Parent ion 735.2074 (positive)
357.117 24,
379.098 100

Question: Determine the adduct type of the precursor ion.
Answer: [2M+Na]+
Question: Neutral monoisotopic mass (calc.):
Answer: 356.1085
Question: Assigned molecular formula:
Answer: C18H14F2N4O2
Question: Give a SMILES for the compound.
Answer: CC(=O)Nc1cc(NC(=O)c2cnn(-c3ccccc3F)c2)ccc1F
Question: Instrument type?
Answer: Bruker timsTOF Pro 2
Question: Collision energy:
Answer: 40 eV
Question: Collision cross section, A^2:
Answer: 259.7
